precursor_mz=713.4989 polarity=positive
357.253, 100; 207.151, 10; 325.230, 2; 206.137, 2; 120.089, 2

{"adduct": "[2M+H]+", "formula": "C22H32N2O2", "fragments": "357.253 C22H33N2O2+", "groups": "amide, methoxy, tertiary amine, benzene ring, pyrrolidine", "smiles": "COC1(CC(=O)N2CC3(CCN(Cc4cc(C)cc(C)c4)C3)C2)CCC1", "instrument": "Bruker timsTOF Pro 2", "collision_energy": "40 eV", "ccs": "267.3"}
